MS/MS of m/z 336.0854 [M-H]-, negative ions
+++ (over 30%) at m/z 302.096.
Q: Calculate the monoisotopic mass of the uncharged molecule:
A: 337.0919
Q: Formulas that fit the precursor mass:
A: C15H19N3O2S2 (+2.4 ppm), C13H24NO3PS2 (-2.5 ppm), C9H13F2N7O5 (-5.8 ppm); 82 CHNOPSFCl formulas within 10 ppm
Q: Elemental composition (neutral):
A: C15H19N3O2S2
Q: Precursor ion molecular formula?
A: C15H18N3O2S2-
Q: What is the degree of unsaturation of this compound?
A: 8
Q: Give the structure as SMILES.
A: CC(C)NC(=O)CNC(=O)CSCc1nc2ccccc2s1
Q: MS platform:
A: Bruker timsTOF Pro 2
Q: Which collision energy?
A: 20 eV
Q: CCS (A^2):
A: 191.3
